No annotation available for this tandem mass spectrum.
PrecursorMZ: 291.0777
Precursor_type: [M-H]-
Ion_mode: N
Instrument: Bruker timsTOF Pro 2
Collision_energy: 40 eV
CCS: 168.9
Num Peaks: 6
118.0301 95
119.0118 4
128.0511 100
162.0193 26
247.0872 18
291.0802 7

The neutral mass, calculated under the [M-H]- assumption, is 291.0777 + 1.0073 = 292.0850 Da.
Only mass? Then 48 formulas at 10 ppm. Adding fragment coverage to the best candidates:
C17H12N2O3 +0.6 ppm, 98%
C11H13N6O2P +4.2 ppm, 100%
C12H12F4N2O2 +5.1 ppm, 100%
Candidate C17H12N2O3 preferred (+0.6 ppm, RDBE 13); candidates such as C11H13N6O2P achieve the same coverage only with more heteroatom kinds.
My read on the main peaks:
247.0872 C16H11N2O-, loss of carbon dioxide (CO2)
162.0193 C8H4NO3-, loss of C9H7N
128.0511 C9H6N-, loss of C8H5NO3
118.0301 C7H4NO-, loss of C10H7NO2
Annotation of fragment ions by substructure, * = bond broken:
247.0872 *c1ccc(NC(=O)c2ccc3ncccc3c2)cc1
162.0193 *C(=O)Nc1ccc(C(=O)O)cc1
128.0511 *c1ccc2ncccc2c1
Assigned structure O=C(O)c1ccc(NC(=O)c2ccc3ncccc3c2)cc1; molecular formula C17H12N2O3.
